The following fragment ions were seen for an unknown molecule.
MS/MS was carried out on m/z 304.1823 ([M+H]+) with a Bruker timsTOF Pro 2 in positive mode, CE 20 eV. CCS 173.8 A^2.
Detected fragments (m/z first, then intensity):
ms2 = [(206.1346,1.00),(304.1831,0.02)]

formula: C17H22FN3O
groups: tertiary amine; benzene ring; aryl fluoride
smiles: CCc1nnc(CN2CCCC(c3ccc(F)cc3)CC2)o1
